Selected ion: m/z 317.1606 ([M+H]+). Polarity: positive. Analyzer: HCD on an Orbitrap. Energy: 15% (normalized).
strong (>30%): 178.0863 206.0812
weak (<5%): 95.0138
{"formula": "C16H20N4O3", "fragments": "206.0812 C11H12NO3+, 178.0863 C10H12NO2+", "rdbe": "9", "smiles": "c1cc(CNC(=O)C2CCCCN2C(=O)c2ccco2)n(C)n1"}
